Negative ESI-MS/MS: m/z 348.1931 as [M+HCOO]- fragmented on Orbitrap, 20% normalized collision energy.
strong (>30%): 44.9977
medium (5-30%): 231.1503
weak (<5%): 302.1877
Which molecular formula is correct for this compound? C17H25N3O2. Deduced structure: NC(=O)CCN(Cc1ccccc1)C(=O)NC1CCCCC1.
